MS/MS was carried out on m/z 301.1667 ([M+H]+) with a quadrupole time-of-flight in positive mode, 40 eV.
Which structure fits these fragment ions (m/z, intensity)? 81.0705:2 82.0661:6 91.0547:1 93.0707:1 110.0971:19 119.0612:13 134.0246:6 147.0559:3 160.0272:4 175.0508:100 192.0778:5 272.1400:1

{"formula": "C16H20N4O2", "smiles": "Cn1cc(-c2ccoc2C(=O)NC2CCNC23CCC3)cn1"}
